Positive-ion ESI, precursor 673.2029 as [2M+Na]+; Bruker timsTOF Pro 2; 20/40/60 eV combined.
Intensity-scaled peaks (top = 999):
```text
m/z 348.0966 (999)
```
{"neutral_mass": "325.1060", "formula": "C15H17F2N3OS"}
